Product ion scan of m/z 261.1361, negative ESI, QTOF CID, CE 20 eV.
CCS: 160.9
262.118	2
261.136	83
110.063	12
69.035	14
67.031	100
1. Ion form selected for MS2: [M-H]-
2. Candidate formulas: C13H18N4O2 (+1.5 ppm), C10H19FN4O3 (-2.8 ppm), C11H23N2O3P (-4.8 ppm), C8H18F4N4O (+6.5 ppm); 8 CHNOPSFCl formulas within 10 ppm
3. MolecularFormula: C13H18N4O2
4. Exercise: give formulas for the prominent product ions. 110.063 C6H8NO-; 69.035 C4H5O-; 67.031 C3H3N2-
5. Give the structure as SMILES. Cc1noc(C)c1CC(=O)NC(C)Cn1cccn1
